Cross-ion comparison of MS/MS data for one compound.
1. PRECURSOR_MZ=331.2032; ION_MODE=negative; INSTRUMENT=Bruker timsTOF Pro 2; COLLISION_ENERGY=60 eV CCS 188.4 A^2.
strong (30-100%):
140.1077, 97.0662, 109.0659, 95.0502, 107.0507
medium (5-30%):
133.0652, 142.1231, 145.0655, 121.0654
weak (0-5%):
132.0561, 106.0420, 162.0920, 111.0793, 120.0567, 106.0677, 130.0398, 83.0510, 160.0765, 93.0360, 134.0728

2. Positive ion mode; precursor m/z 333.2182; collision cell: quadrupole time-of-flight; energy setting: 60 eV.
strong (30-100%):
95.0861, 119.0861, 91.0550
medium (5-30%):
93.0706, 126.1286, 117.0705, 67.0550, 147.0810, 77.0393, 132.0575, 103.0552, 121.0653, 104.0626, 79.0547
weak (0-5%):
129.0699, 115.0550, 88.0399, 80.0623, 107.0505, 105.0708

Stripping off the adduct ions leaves 332.2105 from 331.2032 as [M-H]-, 332.2109 from 333.2182 as [M+H]+.
1. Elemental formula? C19H28N2O3
2. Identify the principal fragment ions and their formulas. from the [M+H]+ precursor, 126.1286 C8H16N+; 119.0861 C9H11+; 95.0861 C7H11+; 93.0706 C7H9+; 91.0550 C7H7+
3. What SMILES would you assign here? Cc1cccc2c1OCC(NC(=O)N(C)CC1CCCCC1O)C2
